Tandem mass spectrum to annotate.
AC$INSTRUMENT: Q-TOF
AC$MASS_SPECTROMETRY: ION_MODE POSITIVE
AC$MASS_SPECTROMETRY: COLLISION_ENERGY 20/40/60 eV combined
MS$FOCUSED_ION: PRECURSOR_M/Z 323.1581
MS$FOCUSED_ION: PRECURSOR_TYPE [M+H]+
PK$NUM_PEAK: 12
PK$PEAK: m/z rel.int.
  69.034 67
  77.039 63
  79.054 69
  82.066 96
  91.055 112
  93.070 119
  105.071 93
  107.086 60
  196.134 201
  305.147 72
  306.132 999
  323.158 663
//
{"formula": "C14H21F3N2O3", "smiles": "NC(=O)C1CCOC1CC1CCN(C(=O)CC(F)(F)F)CC1", "name": "(2R,3R)-2-{[1-(3,3,3-trifluoropropanoyl)piperidin-4-yl]methyl}oxolane-3-carboxamide"}
